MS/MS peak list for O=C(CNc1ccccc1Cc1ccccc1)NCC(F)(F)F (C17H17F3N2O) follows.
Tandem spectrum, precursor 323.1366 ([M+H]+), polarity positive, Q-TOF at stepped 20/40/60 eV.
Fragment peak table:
msms <- data.frame(moz = c(91.054, 106.065, 117.058, 118.065, 179.086, 180.083, 196.113, 323.137),
  intensity = c(966, 37, 41, 298, 51, 42, 999, 215))
CCS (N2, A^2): 171.3
